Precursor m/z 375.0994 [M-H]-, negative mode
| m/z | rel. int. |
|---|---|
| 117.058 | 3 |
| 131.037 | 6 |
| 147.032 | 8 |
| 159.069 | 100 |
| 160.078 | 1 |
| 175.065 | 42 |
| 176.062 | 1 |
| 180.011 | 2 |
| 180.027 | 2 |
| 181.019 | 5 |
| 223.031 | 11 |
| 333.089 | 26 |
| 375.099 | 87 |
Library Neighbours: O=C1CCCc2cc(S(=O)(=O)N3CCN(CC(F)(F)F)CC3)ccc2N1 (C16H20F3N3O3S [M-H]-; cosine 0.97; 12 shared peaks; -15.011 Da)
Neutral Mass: 376.1068
Formula: C16H19F3N2O3S
Precursor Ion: C16H18F3N2O3S-
Smiles: O=C1CCCc2cc(S(=O)(=O)N3CCC(C(F)(F)F)CC3)ccc2N1
Instrument: Bruker timsTOF Pro 2
Collision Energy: 40 eV
Ccs: 187.6
